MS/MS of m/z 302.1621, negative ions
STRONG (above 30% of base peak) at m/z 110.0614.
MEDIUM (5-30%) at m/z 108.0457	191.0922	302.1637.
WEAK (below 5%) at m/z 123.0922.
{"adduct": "[M-H]-", "neutral_mass": "303.1695", "candidate_formulas": "C15H21N5O2 (-0.5 ppm), C15H29NOS2 (+1.1 ppm), C10H24F3N5S (-3.5 ppm), C10H21F4N5O (+3.8 ppm); 14 CHNOPSFCl formulas within 10 ppm", "formula": "C15H21N5O2", "fragments": "191.0922 C9H11N4O-; 110.0614 C6H8NO-; 108.0457 C6H6NO-", "groups": "amide; nitrile", "smiles": "N#CC1(C(=O)Nc2ncn(C3CCCCC3)n2)CCOCC1", "name": "4-cyano-N-(1-cyclohexyl-1H-1,2,4-triazol-3-yl)oxane-4-carboxamide", "instrument": "Bruker timsTOF Pro 2", "collision_energy": "stepped 20/40/60 eV", "ccs": "184.3"}
